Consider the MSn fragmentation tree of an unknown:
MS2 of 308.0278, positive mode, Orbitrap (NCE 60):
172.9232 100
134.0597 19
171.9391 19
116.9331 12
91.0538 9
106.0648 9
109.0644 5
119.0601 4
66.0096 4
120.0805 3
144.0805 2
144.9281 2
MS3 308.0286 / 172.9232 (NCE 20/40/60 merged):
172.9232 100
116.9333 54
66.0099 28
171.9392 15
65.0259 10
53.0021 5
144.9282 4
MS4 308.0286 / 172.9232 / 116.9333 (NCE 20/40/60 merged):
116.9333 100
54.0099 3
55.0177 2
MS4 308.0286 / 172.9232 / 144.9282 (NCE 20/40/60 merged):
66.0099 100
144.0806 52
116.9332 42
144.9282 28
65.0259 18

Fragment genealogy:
C14H15BrNO2+, minus C9H13N gives C5H2BrO2+, minus C2O2 gives C3H2Br+
C14H15BrNO2+, minus C9H13N gives C5H2BrO2+, minus CO gives C4H2BrO+
ADDUCT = [M+H]+
FORMULA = C14H14BrNO2
SMILES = CCN(C(=O)c1ccc(Br)o1)c1cccc(C)c1
